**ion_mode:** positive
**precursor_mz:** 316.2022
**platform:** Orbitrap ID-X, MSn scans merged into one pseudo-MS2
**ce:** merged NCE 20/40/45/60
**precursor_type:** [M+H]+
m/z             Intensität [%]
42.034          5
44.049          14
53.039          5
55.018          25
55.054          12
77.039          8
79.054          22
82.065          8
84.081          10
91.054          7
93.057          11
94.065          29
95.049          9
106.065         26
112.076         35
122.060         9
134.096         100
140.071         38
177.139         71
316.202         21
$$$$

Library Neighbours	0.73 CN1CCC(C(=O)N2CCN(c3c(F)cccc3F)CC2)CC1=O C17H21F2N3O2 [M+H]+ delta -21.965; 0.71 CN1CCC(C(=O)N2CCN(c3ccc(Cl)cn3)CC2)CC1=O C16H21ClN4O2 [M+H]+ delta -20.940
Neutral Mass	315.1947
Formula	C18H25N3O2
Fragments	177.139 C11H17N2+; 140.071 C7H10NO2+; 134.096 C9H12N+
Smiles	CN1CCC(C(=O)N2CCC(Cc3cccnc3)CC2)CC1=O
